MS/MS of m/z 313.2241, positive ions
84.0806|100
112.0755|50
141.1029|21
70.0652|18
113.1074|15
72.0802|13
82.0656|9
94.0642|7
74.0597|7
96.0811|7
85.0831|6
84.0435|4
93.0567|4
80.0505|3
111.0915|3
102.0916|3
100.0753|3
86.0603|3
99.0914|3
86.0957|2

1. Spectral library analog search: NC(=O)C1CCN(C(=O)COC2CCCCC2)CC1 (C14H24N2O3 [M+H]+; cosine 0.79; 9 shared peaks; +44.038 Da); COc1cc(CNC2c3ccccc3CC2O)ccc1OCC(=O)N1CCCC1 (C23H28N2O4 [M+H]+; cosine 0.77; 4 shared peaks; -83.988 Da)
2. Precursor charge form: [M+H]+
3. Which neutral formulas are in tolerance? C15H28N4O3 (+2.2 ppm), C13H30F2N4S (+2.9 ppm), C9H29N8O2P (+5.5 ppm), C13H25FN8 (-5.8 ppm), C15H28F4N2 (-6.5 ppm); 9 CHNOPSFCl formulas within 10 ppm
4. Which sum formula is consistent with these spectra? C15H28N4O3
5. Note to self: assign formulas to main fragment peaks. 141.1029 C7H13N2O+; 112.0755 C6H10NO+; 84.0806 C5H10N+
6. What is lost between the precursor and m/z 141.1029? C8H16N2O2
7. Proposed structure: CN(C)CC1CN(CC(=O)NC2CCCCNC2=O)CCO1
8. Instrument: Bruker timsTOF Pro 2
9. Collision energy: 60 eV
10. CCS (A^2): 172.7
